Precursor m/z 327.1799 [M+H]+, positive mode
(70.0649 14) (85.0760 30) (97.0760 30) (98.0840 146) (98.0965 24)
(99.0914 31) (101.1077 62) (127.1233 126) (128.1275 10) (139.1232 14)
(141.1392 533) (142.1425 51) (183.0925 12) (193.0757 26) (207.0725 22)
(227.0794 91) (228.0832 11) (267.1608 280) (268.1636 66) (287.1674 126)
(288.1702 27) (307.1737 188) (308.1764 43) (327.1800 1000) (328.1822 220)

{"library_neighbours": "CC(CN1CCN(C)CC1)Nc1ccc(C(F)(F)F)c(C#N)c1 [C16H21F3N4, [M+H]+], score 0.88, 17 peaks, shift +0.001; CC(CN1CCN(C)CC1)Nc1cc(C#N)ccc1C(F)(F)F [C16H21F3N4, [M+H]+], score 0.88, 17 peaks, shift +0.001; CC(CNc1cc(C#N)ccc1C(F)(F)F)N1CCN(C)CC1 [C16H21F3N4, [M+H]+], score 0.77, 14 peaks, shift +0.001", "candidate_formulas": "C12H27ClN4O4 (+1.7 ppm), C16H21F3N4 (+2.4 ppm), C14H27FO7 (-4.5 ppm), C15H25F3O4 (+6.5 ppm), C15H31FO2S2 (-7.1 ppm); 30 CHNOPSFCl formulas within 10 ppm", "formula": "C16H21F3N4", "precursor_ion": "C16H22F3N4+", "neutral_losses": "FH (hydrogen fluoride) to 307.1737", "smiles": "CC(CNc1ccc(C(F)(F)F)c(C#N)c1)N1CCN(C)CC1", "instrument": "Bruker timsTOF Pro 2", "collision_energy": "20 eV", "ccs": "173.4"}
